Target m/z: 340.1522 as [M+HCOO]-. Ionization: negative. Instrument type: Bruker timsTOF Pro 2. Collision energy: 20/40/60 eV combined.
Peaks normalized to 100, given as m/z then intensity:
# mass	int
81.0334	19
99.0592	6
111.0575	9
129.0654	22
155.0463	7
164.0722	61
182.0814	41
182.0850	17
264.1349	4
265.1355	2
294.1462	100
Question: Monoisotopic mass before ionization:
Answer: 295.1532
Question: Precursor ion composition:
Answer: C15H22N3O6-
Question: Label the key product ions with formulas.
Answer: 294.1462 C14H20N3O4-; 164.0722 C9H10NO2-; 129.0654 C5H9N2O2-
Question: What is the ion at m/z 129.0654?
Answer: C5H9N2O2-
Question: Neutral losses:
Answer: CH2O2 (formic acid from the adduct) to 294.1462
Question: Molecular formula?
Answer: C14H21N3O4
Question: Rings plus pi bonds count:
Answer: 6
Question: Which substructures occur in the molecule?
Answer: amide, morpholine
Question: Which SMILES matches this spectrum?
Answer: C(C)c1onc(CC)c1CC(=O)N1CCOCC1C(N)=O
Question: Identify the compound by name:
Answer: 4-[2-(3,5-diethyl-1,2-oxazol-4-yl)acetyl]morpholine-3-carboxamide
